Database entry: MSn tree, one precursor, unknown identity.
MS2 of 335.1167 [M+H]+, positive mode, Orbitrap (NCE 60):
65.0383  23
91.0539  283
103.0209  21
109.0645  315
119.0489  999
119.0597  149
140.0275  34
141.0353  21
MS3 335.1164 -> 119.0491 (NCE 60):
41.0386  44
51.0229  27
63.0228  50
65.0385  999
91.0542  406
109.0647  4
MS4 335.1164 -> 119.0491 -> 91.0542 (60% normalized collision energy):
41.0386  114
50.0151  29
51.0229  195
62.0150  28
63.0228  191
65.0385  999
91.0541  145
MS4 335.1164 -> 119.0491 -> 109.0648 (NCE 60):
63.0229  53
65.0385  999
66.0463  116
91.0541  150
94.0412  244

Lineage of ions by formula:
C15H19N4O3S+ -(C7H12N4O2S)-> C8H7O+ -(CO)-> C7H7+
{"formula": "C15H18N4O3S", "smiles": "COC(=O)CSc1nnc(CNC(=O)c2cccc(C)c2)n1C"}
